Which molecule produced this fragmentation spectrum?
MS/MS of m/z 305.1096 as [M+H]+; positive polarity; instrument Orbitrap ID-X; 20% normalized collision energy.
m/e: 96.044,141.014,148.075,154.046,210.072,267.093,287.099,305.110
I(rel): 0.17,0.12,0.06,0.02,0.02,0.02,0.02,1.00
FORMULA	C16H14F2N2O2
SMILES	c1(F)cccc(F)c1C(=O)N1CC(COc2cccnc2)C1
